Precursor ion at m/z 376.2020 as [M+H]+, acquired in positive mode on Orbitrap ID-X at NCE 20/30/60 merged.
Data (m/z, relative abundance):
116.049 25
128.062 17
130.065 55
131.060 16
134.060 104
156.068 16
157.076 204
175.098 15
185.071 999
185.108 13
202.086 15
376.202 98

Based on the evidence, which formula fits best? C23H25N3O2. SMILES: Cc1ccn(-c2ccc(C(=O)N3CCC(COc4ccccc4)CC3)cc2)n1.
